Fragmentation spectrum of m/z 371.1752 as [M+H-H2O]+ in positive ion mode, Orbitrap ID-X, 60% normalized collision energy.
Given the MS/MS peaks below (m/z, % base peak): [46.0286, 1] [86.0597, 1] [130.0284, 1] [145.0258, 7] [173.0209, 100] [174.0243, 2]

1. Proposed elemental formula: C17H24BF3N2O4
2. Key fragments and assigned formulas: 173.0209 C8H4F3O+; 145.0258 C7H4F3+
3. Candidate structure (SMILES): CC(C)CC(NC(=O)C(C)(C)NC(=O)c1ccccc1C(F)(F)F)B(O)O
